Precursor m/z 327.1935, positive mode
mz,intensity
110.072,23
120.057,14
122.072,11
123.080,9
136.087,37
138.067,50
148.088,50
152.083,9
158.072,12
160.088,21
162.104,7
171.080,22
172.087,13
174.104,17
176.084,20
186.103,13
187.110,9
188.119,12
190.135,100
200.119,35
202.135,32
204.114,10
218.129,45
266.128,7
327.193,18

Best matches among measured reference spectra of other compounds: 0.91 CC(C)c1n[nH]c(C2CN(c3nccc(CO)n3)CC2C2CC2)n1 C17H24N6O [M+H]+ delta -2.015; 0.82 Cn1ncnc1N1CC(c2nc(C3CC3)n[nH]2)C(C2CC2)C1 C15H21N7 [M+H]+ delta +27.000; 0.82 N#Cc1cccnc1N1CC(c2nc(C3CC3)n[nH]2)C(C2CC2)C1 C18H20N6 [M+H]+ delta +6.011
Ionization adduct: [M+H]+
Formula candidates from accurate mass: C9H24ClFN10 (+1.3 ppm), C19H25F3O (+1.5 ppm), C17H22N6O (+2.2 ppm); 33 CHNOPSFCl formulas within 10 ppm
State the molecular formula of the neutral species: C17H22N6O
Output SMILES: n1c(C2CC2)n[nH]c1C1CN(c2nccc(CO)n2)CC1C1CC1
Chemical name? {2-[(3R,4R)-3-cyclopropyl-4-(3-cyclopropyl-1H-1,2,4-triazol-5-yl)pyrrolidin-1-yl]pyrimidin-4-yl}methanol
Which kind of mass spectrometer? Bruker timsTOF Pro 2
Energy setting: 40 eV
Collision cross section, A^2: 184.3
